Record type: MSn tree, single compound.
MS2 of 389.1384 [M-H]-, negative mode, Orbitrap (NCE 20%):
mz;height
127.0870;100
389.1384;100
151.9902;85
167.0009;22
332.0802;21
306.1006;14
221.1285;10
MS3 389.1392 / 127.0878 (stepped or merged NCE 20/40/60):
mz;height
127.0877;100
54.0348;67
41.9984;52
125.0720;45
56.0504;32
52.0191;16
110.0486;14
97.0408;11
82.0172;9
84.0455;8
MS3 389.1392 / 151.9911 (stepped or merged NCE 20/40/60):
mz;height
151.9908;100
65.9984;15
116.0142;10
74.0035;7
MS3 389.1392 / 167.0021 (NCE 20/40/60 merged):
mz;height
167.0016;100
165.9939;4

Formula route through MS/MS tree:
C19H22ClN4O3-, minus C13H11ClN2O2 gives C6H11N2O-
C19H22ClN4O3-, minus C12H19N3O2 gives C7H3ClNO-
C19H22ClN4O3-, minus C12H18N2O2 gives C7H4ClN2O-
Formula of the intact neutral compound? C19H23ClN4O3. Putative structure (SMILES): CN(CC(=O)NC1CC1)C(=O)C1CCN(c2noc3ccc(Cl)cc23)CC1.
